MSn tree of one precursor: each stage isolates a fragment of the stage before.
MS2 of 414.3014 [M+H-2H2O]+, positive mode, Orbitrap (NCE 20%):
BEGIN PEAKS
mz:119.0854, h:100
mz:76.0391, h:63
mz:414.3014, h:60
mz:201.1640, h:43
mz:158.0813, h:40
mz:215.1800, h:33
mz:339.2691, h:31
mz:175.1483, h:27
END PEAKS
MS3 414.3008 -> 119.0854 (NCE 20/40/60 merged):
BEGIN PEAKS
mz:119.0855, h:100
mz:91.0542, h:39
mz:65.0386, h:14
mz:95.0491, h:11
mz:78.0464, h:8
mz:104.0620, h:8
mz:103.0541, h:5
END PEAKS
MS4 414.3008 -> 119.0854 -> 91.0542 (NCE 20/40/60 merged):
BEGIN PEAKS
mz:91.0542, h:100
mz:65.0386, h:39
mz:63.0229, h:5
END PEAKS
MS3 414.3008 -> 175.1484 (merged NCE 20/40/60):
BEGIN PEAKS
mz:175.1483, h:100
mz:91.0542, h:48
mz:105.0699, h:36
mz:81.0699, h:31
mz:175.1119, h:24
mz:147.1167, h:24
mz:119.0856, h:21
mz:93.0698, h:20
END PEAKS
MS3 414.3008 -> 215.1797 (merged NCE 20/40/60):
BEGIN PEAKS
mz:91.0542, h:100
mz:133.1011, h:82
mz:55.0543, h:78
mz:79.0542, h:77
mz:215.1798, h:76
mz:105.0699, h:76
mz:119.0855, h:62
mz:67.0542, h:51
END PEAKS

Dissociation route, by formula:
C26H40NO3+ -(C17H29NO3)-> C9H11+ -(C2H4)-> C7H7+
C26H40NO3+ -(C13H21NO3)-> C13H19+
C26H40NO3+ -(C10H17NO3)-> C16H23+
- What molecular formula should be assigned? C26H43NO5
- Enter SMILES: C1(O)CCC2(C)C(C1)CC(O)C1C2CCC2(C)C(C(C)CCC(=O)NCC(=O)O)CCC12
- Literature-reported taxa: Homo sapiens
